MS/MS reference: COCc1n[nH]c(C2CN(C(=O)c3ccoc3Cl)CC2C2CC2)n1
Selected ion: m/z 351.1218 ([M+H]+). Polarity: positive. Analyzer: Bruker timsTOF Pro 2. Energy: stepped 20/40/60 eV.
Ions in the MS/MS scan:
m/e	RA
351.123	48
319.096	15
162.103	3
128.974	100
86.963	11
72.984	7
